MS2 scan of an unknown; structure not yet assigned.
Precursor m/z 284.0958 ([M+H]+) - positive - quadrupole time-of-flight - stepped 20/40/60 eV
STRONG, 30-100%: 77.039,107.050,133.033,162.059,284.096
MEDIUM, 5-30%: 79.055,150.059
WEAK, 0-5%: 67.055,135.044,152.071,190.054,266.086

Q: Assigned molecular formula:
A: C13H17NO4S
Q: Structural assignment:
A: O=C(COc1ccccc1)NC1CCS(=O)(=O)CC1
